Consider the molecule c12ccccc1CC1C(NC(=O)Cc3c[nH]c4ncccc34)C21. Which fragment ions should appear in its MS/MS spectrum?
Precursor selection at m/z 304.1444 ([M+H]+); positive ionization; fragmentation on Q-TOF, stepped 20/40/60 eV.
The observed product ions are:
	104.0504 : 6
	127.0552 : 2 = C10H7+
	128.0629 : 5 = C10H8+
	129.0708 : 9 = C10H9+
	131.0612 : 72 = C8H7N2+
	133.0757 : 3 = C8H9N2+
	159.0565 : 6 = C9H7N2O+
	176.0829 : 4 = C9H10N3O+
	304.1453 : 100 = C19H18N3O+
CCS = 185.1
